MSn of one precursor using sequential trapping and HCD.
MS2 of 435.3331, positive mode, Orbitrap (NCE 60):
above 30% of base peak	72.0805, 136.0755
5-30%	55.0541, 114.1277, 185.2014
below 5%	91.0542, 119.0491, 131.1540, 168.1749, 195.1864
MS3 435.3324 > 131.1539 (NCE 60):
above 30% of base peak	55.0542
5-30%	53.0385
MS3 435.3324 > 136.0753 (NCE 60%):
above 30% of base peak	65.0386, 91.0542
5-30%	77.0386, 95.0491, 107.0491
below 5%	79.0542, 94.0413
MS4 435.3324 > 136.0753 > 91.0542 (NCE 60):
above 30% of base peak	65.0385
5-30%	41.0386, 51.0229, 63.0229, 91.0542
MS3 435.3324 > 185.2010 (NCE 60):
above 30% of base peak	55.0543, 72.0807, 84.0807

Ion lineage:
C24H43N4O3+ -(C17H24N2O3)-> C7H19N2+
C24H43N4O3+ -(C16H33N3O2)-> C8H10NO+ -(CH3NO)-> C7H7+
C24H43N4O3+ -(C13H18N2O3)-> C11H25N2+
Adduct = [M+H]+
Formula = C24H42N4O3
Smiles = c1cc(CC(NC(=O)CCC)C(=O)NCCCCCCCNCCCCN)ccc1O
Name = Philanthotoxin-74
